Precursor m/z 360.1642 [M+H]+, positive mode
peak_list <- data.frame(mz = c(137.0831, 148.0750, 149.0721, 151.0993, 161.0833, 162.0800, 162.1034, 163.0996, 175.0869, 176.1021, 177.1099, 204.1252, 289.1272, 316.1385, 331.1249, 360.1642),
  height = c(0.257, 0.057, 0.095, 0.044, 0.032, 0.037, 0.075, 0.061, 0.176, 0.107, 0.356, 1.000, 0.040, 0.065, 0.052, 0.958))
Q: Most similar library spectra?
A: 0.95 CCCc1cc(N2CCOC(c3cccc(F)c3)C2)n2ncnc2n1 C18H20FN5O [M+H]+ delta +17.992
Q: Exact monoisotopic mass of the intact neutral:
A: 359.1558
Q: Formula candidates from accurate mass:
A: C12H30ClN5OS2 (-3.1 ppm), C18H19F2N5O (+3.2 ppm), C11H27Cl2N7O2 (-9.5 ppm); 59 CHNOPSFCl formulas within 10 ppm
Q: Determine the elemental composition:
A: C18H19F2N5O
Q: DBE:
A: 11
Q: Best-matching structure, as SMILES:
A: CCCc1cc(N2CCOC(c3ccc(F)cc3F)C2)n2ncnc2n1
Q: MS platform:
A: Bruker timsTOF Pro 2
Q: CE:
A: 40 eV
Q: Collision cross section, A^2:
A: 185.3
